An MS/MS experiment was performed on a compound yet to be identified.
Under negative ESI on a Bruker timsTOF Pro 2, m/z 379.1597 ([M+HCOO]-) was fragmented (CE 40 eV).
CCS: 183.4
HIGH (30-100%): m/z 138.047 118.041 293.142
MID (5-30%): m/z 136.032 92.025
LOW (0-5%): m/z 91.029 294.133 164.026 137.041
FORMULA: C14H21F3N4O2
GROUPS: urea, morpholine, imidazole, trifluoromethyl
NAME: 2-ethyl-6-methyl-N-{[1-(2,2,2-trifluoroethyl)-1H-imidazol-2-yl]methyl}morpholine-4-carboxamide
SMILES: CCC1CN(C(=O)NCc2nccn2CC(F)(F)F)CC(C)O1
